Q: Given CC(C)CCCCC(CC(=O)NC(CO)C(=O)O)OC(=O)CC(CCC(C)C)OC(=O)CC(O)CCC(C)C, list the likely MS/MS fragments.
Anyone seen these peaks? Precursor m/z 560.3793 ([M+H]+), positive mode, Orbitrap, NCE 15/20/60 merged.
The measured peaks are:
Ion m/z,Relative intensity %,assignment
55.0541,14,C4H7+
60.0442,36,C2H6NO+
69.0696,20,C5H9+
88.0391,12,C3H6NO2+
106.0497,35,C3H8NO3+
125.0960,14,C8H13O+
143.1067,12,C8H15O2+
240.1596,17,C13H22NO3+
258.1700,100,C13H24NO4+
276.1810,20,C13H26NO5+
400.2699,32,C21H38NO6+
418.2803,25,C21H40NO7+
